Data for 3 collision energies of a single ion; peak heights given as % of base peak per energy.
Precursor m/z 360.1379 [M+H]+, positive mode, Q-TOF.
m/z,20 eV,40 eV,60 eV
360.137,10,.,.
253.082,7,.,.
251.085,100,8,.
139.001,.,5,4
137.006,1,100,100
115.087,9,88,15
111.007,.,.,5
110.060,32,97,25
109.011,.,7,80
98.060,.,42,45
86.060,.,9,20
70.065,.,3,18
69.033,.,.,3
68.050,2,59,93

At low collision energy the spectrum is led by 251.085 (C12H15N2O2S+); at high energy, 137.006 (C7H5OS+) takes over.
Fragments: 251.085 C12H15N2O2S+, 137.006 C7H5OS+, 115.087 C5H11N2O+, 110.060 C6H8NO+, 109.011 C6H5S+, 98.060 C5H8NO+, 86.060 C4H8NO+, 70.065 C4H8N+
Formula: C18H21N3O3S
Smiles: Cc1noc(C)c1CSc1ccccc1C(=O)N1CCC(C(N)=O)C1
Name: 1-(2-{[(3,5-dimethyl-1,2-oxazol-4-yl)methyl]sulfanyl}benzoyl)pyrrolidine-3-carboxamide
